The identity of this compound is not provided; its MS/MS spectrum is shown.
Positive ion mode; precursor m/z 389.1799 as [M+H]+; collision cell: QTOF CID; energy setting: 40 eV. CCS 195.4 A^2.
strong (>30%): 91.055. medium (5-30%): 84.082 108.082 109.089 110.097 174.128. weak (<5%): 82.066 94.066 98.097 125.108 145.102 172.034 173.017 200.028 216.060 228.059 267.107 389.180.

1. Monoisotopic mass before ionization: 388.1718
2. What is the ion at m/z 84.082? C5H10N+
3. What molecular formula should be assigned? C22H26ClFN2O
4. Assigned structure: C1CC12CC(NC(CO)c1cccc(Cl)c1F)CCN2Cc1ccccc1
